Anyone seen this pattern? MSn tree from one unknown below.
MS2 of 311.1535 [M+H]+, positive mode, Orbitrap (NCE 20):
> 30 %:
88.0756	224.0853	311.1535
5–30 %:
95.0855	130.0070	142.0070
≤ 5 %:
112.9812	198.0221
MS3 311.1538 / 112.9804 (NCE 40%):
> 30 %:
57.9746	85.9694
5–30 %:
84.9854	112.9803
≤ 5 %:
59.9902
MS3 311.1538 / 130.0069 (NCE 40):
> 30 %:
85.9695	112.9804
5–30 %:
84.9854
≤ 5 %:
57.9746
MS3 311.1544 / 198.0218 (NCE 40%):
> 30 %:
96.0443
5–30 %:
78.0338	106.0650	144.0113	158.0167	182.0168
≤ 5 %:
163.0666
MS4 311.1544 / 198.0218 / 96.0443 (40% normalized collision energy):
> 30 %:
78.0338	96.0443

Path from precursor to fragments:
C14H23N4O2S+, minus C11H22N2O gives C3HN2OS+
C14H23N4O2S+, minus C11H19NO gives C3H4N3OS+
Formula	C14H22N4O2S
Smiles	O=C(NCC1(N2CCOCC2)CCCCC1)c1cnsn1
